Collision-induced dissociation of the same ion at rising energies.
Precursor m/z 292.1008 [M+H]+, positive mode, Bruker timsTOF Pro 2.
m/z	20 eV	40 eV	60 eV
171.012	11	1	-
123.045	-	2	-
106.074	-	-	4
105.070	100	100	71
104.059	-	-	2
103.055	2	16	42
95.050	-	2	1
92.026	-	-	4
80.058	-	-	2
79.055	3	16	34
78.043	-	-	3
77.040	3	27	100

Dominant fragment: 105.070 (C8H9+) at low energy, 77.040 (C6H5+) at high energy.
FORMULA: C15H17NO3S
SMILES: COc1ccccc1S(=O)(=O)NCCc1ccccc1
NAME: 2-methoxy-N-(2-phenylethyl)benzene-1-sulfonamide
